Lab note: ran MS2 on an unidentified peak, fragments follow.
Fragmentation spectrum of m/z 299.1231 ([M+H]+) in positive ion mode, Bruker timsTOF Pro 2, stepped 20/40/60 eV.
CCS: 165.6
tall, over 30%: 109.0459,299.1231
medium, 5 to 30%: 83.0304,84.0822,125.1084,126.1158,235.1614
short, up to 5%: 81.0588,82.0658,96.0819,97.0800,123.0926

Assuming [M+H]+, what neutral mass results? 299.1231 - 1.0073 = 298.1158 Da.
Accurate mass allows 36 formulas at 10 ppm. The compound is C14H19FN2O2S (+2.3 ppm, 6 rings plus double bonds).
Fragment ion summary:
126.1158 C7H14N2+, loss of C7H6FO2S
125.1084 C7H13N2+, loss of C7H7FO2S
109.0459 C7H6F+, loss of C7H14N2O2S; fluorobenzyl
84.0822 C5H10N+, loss of C9H10FNO2S
81.0588 C5H7N+, loss of C9H13FNO2S
What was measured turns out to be O=S(=O)(Cc1cccc(F)c1)N1CCN2CCCC2C1, i.e. C14H19FN2O2S.
